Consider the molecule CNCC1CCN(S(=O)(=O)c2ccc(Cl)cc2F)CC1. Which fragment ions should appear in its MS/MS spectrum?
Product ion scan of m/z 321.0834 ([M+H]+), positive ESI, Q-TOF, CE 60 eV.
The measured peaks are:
Strong, above 30% of base peak: 116.9906; 128.9905 [C6H3ClF+]; 144.9855
Medium, 5-30%: 82.0651 [C5H8N+]; 84.0810 [C5H10N+]; 96.0811 [C6H10N+]; 108.9842 [C6H2Cl+]; 156.9970; 192.9530 [C6H3ClFO2S+]
Weak, below 5%: 74.0154 [C6H2+]; 93.0138 [C6H2F+]
